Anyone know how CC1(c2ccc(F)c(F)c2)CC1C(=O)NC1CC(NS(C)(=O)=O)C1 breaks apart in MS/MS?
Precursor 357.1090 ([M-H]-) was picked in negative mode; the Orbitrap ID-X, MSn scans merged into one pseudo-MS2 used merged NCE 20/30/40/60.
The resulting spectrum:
major, over 30%	63.9623 66.0348 146.0278 167.0675 210.0728
moderate, 5 to 30%	41.9982 68.0504 76.9701 78.9732 78.9858 93.0146 93.9966 103.9937 113.0208 120.0123 131.0046 139.0363 165.0518 357.1083
minor, up to 5%	77.9780
